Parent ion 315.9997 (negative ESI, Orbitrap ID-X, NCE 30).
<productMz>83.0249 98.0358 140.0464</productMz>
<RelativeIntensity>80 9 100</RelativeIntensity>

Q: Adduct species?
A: [M-H]-
Q: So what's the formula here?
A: C11H12ClN3O2S2
Q: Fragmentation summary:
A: 140.0464 C5H6N3O2-; 98.0358 C3H4N3O-; 83.0249 C3H3N2O-
Q: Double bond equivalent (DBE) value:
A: 7
Q: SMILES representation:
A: CC(=O)NC1=NN(C(C)=O)C(C)(c2ccc(Cl)s2)S1
